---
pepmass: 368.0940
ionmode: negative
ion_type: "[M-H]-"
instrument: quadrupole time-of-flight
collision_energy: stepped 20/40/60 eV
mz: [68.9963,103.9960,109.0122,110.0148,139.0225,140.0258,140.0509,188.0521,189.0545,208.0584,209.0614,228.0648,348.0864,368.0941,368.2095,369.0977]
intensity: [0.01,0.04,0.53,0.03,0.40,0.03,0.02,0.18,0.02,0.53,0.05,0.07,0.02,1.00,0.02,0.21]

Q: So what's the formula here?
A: C18H18F3NO2S
Q: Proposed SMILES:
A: O=C(NC(CCc1ccccc1)C(F)(F)F)c1cc2c(s1)CCOC2
Q: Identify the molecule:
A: N-(1,1,1-trifluoro-4-phenylbutan-2-yl)-4H,6H,7H-thieno[3,2-c]pyran-2-carboxamide
